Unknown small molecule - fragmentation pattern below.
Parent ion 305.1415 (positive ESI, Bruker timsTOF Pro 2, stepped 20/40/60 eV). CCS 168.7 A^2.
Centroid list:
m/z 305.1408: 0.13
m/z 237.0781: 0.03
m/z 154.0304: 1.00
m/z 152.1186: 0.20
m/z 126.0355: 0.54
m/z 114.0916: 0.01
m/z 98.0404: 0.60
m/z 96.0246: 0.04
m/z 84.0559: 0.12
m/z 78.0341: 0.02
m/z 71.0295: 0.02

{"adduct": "[M+H]+", "precursor_ion": "C15H18FN4O2+", "fragments": "154.0304 C7H5FNO2+, 152.1186 C8H14N3+, 126.0355 C6H5FNO+, 98.0404 C5H5FN+, 84.0559 C3H6N3+", "formula": "C15H17FN4O2", "smiles": "O=C(Cn1cc(F)ccc1=O)Nc1ccnn1C1CCCC1"}
